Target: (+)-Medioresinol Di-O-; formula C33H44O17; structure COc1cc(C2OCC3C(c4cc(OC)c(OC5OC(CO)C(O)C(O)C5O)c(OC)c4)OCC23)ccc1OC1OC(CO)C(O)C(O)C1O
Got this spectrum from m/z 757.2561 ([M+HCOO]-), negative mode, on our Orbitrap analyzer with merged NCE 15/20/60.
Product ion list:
MZ <- c(136.016, 151.039, 166.026, 181.050, 357.097, 372.120, 387.145, 549.199)
height <- c(287, 998, 428, 894, 189, 122, 999, 255)
